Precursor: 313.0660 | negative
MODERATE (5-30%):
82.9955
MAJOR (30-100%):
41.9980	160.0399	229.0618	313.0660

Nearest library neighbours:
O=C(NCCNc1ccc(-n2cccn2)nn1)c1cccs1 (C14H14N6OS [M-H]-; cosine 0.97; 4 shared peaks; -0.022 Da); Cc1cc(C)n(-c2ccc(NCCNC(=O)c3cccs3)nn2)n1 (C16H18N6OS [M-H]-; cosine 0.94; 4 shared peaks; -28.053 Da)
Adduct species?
[M-H]-
Monoisotopic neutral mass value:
314.0725
Neutral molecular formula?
C16H14N2O3S
Note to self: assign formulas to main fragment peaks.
229.0618 C12H9N2O3-; 160.0399 C9H6NO2-; 82.9955 C4H3S-; 41.9980 CNO-
Top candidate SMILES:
c1(NCCNC(=O)c2cccs2)cc(=O)oc2ccccc12
MS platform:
Orbitrap ID-X
CE:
NCE 30
